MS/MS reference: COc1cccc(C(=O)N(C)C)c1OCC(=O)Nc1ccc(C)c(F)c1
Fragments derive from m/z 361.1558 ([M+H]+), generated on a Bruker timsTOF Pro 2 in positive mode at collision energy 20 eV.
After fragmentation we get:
(138.0722,2.5)[C8H9FN+] (151.0397,25.5) (208.0974,46.0) (236.0928,13.4)[C12H14NO4+] (288.1036,97.5)[C16H15FNO3+] (316.0984,100.0)[C17H15FNO4+] (343.1460,3.9)[C19H20FN2O3+] (361.1572,66.7)[C19H22FN2O4+]
